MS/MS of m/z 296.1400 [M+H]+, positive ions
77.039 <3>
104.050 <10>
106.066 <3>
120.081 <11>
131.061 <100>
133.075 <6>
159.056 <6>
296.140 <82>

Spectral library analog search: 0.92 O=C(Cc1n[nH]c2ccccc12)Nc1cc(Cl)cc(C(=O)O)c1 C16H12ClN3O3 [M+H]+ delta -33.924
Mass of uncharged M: 295.1321
Possible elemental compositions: C17H17N3O2 (+2.2 ppm), C9H18F5N3O2 (+2.7 ppm), C9H21N5O4S (+4.4 ppm), C9H22ClN7S (-6.3 ppm); 22 CHNOPSFCl formulas within 10 ppm
So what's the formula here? C17H17N3O2
Annotated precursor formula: C17H18N3O2+
Candidate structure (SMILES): O=C(Cc1c[nH]c2ncccc12)Nc1ccc(CCO)cc1
Name: N-[4-(2-hydroxyethyl)phenyl]-2-{1H-pyrrolo[2,3-b]pyridin-3-yl}acetamide
Instrument: Bruker timsTOF Pro 2
Collision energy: stepped 20/40/60 eV
CCS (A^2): 169.0
